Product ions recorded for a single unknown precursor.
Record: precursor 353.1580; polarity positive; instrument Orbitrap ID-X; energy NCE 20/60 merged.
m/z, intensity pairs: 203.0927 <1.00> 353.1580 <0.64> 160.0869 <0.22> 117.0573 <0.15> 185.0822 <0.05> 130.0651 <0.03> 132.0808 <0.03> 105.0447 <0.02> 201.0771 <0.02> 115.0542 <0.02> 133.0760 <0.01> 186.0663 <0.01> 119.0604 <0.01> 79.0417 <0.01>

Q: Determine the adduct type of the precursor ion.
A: [M+H]+
Q: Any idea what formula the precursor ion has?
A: C17H20F3N4O+
Q: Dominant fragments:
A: 203.0927 C10H11N4O+; 185.0822 C10H9N4+; 160.0869 C9H10N3+
Q: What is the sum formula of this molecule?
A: C17H19F3N4O
Q: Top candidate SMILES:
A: FC(F)(F)C1(NC(=O)c2cc(-c3cccnc3)nn2C)CCCCC1
